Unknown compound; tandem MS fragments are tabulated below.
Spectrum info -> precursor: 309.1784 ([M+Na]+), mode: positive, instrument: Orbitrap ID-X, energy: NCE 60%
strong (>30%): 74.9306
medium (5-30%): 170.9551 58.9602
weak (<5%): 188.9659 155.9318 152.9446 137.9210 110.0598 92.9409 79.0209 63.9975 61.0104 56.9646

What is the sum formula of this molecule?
C14H26N2O4
What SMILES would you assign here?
CCC(CC)(CNC(=O)N1CCC(C)(C(=O)O)C1)OC
Compound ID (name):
1-[(2-ethyl-2-methoxybutyl)carbamoyl]-3-methylpyrrolidine-3-carboxylic acid
